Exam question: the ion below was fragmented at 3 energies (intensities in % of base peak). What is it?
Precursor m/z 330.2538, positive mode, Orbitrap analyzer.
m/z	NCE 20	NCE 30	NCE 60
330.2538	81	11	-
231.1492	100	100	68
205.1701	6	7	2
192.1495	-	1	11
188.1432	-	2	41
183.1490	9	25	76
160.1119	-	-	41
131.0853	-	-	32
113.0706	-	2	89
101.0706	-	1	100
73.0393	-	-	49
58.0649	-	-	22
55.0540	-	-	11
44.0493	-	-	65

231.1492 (C14H19N2O+) rules the low-energy spectrum, and 101.0706 (C4H9N2O+) rules the high-energy one.
Question: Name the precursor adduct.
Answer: [M+H]+
Question: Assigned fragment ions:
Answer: 231.1492 C14H19N2O+, 192.1495 C11H18N3+, 188.1432 C13H18N+, 183.1490 C10H19N2O+, 160.1119 C11H14N+, 131.0853 C10H11+, 113.0706 C5H9N2O+, 101.0706 C4H9N2O+
Question: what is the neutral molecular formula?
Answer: C20H31N3O
Question: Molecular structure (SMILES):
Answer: O=C(NCCCN1CCC(c2ccccc2)C1)NC1CCCCC1
